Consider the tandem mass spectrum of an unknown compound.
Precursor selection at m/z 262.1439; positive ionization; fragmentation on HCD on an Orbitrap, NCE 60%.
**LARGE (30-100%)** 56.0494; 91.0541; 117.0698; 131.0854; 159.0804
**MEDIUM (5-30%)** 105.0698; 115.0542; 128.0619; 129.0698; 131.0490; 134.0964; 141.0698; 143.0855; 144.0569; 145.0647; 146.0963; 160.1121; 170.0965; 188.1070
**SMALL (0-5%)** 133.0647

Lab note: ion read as [M+H]+, so M = 262.1439 - 1.0073 = 261.1366 Da.
6 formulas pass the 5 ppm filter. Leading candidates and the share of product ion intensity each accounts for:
C15H19NO3 +0.5 ppm, 100%
C13H21F2NS +1.3 ppm, 28%
C8H19N7OS -2.1 ppm, 27%
C10H20ClN5O +3.8 ppm, 16%
C9H20N5O2P +4.4 ppm, 87%
Fragment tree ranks C15H19NO3 first (+0.5 ppm, RDBE 7).
Diagnostic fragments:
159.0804 C11H11O+, loss of C4H9NO2
131.0854 C10H11+, loss of C5H9NO3
117.0698 C9H9+, loss of C6H11NO3
91.0541 C7H7+, loss of C8H13NO3; benzyl/tropylium
56.0494 C3H6N+, loss of C12H14O3
Annotated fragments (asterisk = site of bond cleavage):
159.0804 *C(=O)CC(c1ccccc1)C(*)C
131.0854 *CC(c1ccccc1)C(*)C
117.0698 *C(C)C(*)c1ccccc1
91.0541 *C(*)c1ccccc1
Everything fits Ethyl 2-(2-methyl-5-oxo-3-phenylpyrrolidin-1-yl)acetate, C15H19NO3, SMILES CCOC(=O)CN1C(=O)CC(c2ccccc2)C1C.
